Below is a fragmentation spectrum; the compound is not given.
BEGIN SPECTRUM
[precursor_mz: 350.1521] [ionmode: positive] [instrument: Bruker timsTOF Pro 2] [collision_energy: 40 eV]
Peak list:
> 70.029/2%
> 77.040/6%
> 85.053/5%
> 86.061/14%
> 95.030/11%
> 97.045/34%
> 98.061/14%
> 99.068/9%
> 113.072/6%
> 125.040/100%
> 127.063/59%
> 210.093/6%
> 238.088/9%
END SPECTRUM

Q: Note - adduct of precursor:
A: [M+H]+
Q: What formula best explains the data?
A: C17H20FN3O4
Q: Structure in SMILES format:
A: CC(C)c1nnc(C2COCCN2C(=O)COc2ccccc2F)o1
Q: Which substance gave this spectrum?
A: 2-(2-fluorophenoxy)-1-{3-[5-(propan-2-yl)-1,3,4-oxadiazol-2-yl]morpholin-4-yl}ethan-1-one
